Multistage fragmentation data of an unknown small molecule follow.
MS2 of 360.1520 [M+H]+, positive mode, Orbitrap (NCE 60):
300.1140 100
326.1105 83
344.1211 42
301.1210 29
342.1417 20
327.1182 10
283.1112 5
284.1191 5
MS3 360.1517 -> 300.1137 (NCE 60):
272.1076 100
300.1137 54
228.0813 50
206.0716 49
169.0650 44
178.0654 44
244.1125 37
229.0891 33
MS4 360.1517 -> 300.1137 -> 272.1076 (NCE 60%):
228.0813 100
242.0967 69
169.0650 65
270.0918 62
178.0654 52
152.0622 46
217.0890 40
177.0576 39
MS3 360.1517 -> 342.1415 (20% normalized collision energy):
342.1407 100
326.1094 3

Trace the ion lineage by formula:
C20H19BN3O3+ -(CH5BO2)-> C19H14N3O+ -(N2)-> C19H14NO+
C20H19BN3O3+ -(H2O)-> C20H17BN3O2+
Formula: C20H18BN3O3
Output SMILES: c1cc2[nH]ncc2c2c3c(c(-c4cccc(B(O)O)c4OC)nc12)CCC3
